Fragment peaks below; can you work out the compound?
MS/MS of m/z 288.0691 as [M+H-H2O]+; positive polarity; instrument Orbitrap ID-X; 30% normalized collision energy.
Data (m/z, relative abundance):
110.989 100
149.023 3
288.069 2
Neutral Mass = 305.0722
Precursor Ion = C15H14NO3S+
Fragments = 110.989 C5H3OS+
Formula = C15H15NO4S
Rdbe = 9
Groups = amide, alcohol, benzene ring, thiophene
Smiles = CC(O)(CNC(=O)c1cccs1)c1ccc2c(c1)OCO2
